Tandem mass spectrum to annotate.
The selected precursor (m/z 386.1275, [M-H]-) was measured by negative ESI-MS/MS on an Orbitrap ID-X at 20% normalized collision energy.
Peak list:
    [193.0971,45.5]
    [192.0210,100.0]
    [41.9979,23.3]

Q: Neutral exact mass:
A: 387.1350
Q: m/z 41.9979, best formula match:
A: CNO-
Q: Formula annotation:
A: C20H22ClN3O3
Q: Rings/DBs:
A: 11
Q: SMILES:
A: O=C(NC1CC(=O)N(c2ccc(Cl)cc2)C1)N(CCO)Cc1ccccc1
